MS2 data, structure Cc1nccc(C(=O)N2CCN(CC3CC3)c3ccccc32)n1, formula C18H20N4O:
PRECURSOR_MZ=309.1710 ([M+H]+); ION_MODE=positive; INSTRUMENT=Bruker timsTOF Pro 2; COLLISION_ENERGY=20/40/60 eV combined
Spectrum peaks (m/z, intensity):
132.0684 16 C8H8N2+
133.0767 68 C8H9N2+
134.0841 54 C8H10N2+
147.0923 100 C9H11N2+
159.0921 19 C10H11N2+
160.0994 14 C10H12N2+
187.1237 23 C12H15N2+
188.1314 99 C12H16N2+
255.1243 72 C14H15N4O+
267.1245 25 C15H15N4O+
268.1371 12
309.1712 78 C18H21N4O+
CCS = 175.0
